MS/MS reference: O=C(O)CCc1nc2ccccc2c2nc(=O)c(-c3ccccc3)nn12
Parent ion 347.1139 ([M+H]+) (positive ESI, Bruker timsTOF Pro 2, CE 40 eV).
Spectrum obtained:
intense: 301.1095 [C18H13N4O+] / 273.1143 [C17H13N4+] / 237.1144 / 226.0626 / 198.0673 / 155.0616 | moderate: 347.1139 [C19H15N4O3+] / 265.1100 / 201.0663 / 173.0719 / 170.0724 / 156.0599 / 145.0406 / 119.0612 / 104.0504 / 77.0394 [C6H5+]
CCS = 179.1
